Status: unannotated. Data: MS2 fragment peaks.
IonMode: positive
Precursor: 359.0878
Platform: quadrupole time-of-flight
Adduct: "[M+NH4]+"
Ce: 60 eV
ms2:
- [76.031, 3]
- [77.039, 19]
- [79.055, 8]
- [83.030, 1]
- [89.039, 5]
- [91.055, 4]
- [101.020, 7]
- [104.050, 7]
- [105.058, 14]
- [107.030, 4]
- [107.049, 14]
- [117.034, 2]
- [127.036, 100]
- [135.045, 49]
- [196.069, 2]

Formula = C15H13F2NO4S
Smiles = O=C(O)c1cccc(CNS(=O)(=O)Cc2c(F)cccc2F)c1
